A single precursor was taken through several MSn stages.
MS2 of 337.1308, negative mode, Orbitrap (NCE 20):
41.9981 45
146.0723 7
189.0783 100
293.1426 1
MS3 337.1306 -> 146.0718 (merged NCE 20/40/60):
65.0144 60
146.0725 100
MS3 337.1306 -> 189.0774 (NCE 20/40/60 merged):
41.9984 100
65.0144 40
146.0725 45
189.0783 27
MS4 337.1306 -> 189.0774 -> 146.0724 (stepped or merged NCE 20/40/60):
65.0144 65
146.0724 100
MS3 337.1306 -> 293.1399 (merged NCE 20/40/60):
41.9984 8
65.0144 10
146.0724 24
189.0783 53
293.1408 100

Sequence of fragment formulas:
C18H17N4O3- -(C10H9NO3)-> C8H8N3-
C18H17N4O3- -(C9H8O2)-> C9H9N4O- -(CHNO)-> C8H8N3-
C18H17N4O3- -(CO2)-> C17H17N4O-
ADDUCT	[M-H]-
FORMULA	C18H18N4O3
SMILES	Cc1cc(C)n2ncc(C(=O)NCC(C(=O)O)c3ccccc3)c2n1
